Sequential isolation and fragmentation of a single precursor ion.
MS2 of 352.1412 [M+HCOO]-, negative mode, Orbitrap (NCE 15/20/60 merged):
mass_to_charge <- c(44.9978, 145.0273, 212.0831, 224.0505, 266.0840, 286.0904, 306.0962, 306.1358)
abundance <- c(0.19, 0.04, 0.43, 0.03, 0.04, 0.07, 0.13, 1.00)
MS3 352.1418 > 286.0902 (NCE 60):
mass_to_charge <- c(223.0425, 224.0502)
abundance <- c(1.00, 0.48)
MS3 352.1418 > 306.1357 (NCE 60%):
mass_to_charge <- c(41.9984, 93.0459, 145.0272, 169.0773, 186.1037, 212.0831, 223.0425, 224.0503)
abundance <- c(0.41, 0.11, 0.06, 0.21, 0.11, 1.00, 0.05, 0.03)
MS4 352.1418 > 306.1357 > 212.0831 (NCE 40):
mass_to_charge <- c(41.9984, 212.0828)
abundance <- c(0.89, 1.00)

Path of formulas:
C18H18N5O3- -(CH2O2)-> C17H16N5O- -(C5H6N2)-> C12H10N3O-
formula: C17H17N5O
smiles: Cc1cnc(C(=O)Nc2cccc(-c3nc(C)c(C)[nH]3)c2)cn1
